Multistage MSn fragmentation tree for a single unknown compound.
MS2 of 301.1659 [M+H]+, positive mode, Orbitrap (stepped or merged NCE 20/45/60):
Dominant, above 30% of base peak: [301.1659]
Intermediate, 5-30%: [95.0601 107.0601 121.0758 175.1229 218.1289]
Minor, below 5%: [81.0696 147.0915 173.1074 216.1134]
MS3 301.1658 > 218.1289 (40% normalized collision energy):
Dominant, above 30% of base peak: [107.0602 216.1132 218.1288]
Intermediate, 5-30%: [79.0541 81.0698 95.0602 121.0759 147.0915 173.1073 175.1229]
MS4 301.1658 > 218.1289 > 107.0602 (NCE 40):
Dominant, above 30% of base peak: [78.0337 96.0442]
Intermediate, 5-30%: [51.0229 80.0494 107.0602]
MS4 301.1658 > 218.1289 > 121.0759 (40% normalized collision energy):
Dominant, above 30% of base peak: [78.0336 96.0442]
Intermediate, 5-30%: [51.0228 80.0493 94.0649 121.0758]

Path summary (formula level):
C16H21N4O2+ -(C4H5NO)-> C12H16N3O+ -(C6H9NO)-> C6H7N2+
C16H21N4O2+ -(C4H5NO)-> C12H16N3O+ -(C5H7NO)-> C7H9N2+
{"formula": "C16H20N4O2", "smiles": "C(=O)(NCC1CCN(c2ccccn2)CC1)c1cc(C)on1"}
